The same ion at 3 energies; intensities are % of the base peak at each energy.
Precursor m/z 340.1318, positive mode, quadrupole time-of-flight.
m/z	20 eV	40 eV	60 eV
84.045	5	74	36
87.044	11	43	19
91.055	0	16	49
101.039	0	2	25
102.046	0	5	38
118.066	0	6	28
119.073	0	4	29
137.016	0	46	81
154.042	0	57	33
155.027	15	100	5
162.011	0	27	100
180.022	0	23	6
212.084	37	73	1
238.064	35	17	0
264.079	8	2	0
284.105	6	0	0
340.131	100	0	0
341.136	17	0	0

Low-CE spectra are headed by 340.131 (C17H23ClNO4+); high-CE spectra are headed by 162.011 (C9H5ClN+).
{"adduct": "[M+H]+", "fragments": "238.064 C12H13ClNO2+, 212.084 C11H15ClNO+, 180.022 C9H7ClNO+, 162.011 C9H5ClN+, 155.027 C8H8ClO+, 154.042 C8H9ClN+, 137.016 C8H6Cl+, 119.073 C8H9N+", "formula": "C17H22ClNO4", "name": "1-[2-(2-chlorophenyl)-5-methylmorpholin-4-yl]-2-(1,3-dioxan-2-yl)ethan-1-one", "smiles": "CC1COC(c2ccccc2Cl)CN1C(=O)CC1OCCCO1"}
